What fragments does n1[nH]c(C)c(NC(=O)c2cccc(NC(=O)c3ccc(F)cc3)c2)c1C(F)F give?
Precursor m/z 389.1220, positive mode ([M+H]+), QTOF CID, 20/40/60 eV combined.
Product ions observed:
Abundant (> 30 %): [123.024, 349.110]
Less abundant (5–30 %): [95.030, 242.062, 369.116]
Low abundance (≤ 5 %): [75.023, 214.067, 228.077, 253.073]
CCS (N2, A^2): 198.8
